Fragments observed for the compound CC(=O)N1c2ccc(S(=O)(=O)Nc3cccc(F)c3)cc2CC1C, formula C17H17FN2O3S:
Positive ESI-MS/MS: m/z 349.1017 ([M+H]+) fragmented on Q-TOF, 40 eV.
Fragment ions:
117.0582:67 118.0654:999 132.0813:243 133.0891:633 148.0762:282 160.0759:33 174.0919:199 175.0994:483
Ion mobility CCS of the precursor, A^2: 184.5
